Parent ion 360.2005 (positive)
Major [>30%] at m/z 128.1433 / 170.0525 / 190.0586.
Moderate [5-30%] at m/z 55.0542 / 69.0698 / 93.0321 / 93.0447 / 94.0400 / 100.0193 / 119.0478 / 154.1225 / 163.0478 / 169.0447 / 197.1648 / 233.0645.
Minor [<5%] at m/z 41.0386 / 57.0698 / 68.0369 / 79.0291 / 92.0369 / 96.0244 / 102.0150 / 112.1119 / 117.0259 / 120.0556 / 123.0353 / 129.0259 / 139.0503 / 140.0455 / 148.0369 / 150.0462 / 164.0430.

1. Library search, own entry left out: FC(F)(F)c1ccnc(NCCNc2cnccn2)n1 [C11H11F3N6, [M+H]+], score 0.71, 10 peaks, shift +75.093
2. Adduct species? [M+H]+
3. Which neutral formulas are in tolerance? C16H24F3N5O (-0.2 ppm), C13H25F4N5O2 (-3.4 ppm), C11H27F2N7O2S (+4.8 ppm); 22 CHNOPSFCl formulas within 5 ppm
4. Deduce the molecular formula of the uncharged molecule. C16H24F3N5O
5. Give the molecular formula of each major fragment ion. 233.0645 C8H8F3N4O+, 197.1648 C11H21N2O+, 190.0586 C7H7F3N3+, 170.0525 C7H6F2N3+, 128.1433 C8H18N+, 119.0478 C6H5N3+, 69.0698 C5H9+, 55.0542 C4H7+
6. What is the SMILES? CC1(C)CCCN(C(=O)NCCNc2nccc(C(F)(F)F)n2)CC1
7. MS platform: Orbitrap ID-X, MSn scans merged into one pseudo-MS2
8. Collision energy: merged NCE 20/30/40/60
